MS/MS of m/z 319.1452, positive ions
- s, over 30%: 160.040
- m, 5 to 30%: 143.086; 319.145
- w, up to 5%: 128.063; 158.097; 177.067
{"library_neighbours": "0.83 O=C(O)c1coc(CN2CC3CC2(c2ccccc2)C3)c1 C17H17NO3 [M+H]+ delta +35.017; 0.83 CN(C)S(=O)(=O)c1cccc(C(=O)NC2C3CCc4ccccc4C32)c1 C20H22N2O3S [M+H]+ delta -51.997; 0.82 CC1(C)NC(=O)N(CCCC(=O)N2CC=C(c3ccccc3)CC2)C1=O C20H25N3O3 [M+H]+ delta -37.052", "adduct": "[M+H]+", "candidate_formulas": "C8H21F2N6O3P (-0.5 ppm), C13H18N8S (+1.3 ppm), C20H18N2O2 (+3.4 ppm), C17H22N2O2S (-7.2 ppm), C13H23FN4S2 (+9.8 ppm); 45 CHNOPSFCl formulas within 10 ppm", "formula": "C20H18N2O2", "fragments": "177.067 C9H9N2O2+, 160.040 C9H6NO2+, 158.097 C11H12N+, 143.086 C11H11+, 128.063 C10H8+", "smiles": "Cc1nc2c(C(=O)N3Cc4ccccc4C4(CC4)C3)cccc2o1", "instrument": "Bruker timsTOF Pro 2", "collision_energy": "20 eV", "ccs": "174.4"}
